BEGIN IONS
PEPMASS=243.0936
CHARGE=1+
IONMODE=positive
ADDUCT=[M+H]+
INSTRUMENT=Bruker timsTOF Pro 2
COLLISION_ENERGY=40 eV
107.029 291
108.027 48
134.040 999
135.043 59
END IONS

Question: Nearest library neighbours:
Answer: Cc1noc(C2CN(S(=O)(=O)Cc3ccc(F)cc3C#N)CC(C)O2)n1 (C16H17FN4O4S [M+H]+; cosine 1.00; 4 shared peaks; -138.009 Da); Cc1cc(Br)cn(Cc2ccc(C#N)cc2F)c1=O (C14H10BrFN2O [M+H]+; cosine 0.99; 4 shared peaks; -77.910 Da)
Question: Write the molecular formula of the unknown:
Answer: C14H11FN2O
Question: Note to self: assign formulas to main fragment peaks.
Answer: 134.040 C8H5FN+; 107.029 C7H4F+
Question: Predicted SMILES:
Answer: Cc1cccn(Cc2ccc(C#N)cc2F)c1=O
